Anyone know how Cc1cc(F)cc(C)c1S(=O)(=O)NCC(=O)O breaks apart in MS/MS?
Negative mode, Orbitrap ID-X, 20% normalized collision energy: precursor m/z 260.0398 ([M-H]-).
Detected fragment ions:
63.962,0.08
123.061,0.10
187.023,1.00
202.034,0.09
260.039,0.62
